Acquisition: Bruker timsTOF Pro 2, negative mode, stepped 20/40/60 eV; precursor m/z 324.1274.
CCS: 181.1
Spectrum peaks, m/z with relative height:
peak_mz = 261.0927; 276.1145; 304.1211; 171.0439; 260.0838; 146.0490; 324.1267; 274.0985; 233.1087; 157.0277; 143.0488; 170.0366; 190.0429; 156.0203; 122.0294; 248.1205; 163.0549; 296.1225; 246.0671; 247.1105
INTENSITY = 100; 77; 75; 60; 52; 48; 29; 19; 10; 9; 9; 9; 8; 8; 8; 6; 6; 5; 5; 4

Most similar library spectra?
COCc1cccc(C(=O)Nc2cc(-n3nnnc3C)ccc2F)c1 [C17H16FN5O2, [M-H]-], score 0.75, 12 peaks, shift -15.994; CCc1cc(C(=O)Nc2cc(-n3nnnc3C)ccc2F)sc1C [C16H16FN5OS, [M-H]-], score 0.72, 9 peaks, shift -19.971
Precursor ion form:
[M-H]-
Chemical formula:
C17H16FN5O
Canonical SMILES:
c1cc(C(=O)Nc2cc(-n3nnnc3C)ccc2F)ccc1CC
Compound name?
4-ethyl-N-[2-fluoro-5-(5-methyl-1H-1,2,3,4-tetrazol-1-yl)phenyl]benzamide
